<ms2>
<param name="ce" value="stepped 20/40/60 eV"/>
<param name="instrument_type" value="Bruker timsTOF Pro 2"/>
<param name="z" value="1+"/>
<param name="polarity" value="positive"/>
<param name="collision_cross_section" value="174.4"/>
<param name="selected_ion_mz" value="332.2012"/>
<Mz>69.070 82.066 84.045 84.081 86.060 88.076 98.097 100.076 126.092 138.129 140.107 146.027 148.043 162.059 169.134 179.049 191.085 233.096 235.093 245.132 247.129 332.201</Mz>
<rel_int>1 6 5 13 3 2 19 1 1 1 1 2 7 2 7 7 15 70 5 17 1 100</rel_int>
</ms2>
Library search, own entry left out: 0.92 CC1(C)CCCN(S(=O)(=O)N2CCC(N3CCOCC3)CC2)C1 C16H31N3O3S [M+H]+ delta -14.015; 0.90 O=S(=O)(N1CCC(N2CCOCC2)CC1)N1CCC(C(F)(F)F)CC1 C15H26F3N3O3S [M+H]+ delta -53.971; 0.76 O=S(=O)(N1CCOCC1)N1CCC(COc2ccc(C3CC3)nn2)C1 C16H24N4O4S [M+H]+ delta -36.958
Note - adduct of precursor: [M+H]+
Possible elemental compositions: C23H25NO (+0.9 ppm), C15H29N3O3S (+2.9 ppm), C18H25F4N (+4.9 ppm), C10H27F2N7OS (-8.0 ppm), C15H26FN3O4 (+9.6 ppm); 22 CHNOPSFCl formulas within 10 ppm
Assigned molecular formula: C15H29N3O3S
Assigned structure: C1CN(S(=O)(=O)N2CCC(N3CCOCC3)CC2)CCC1C
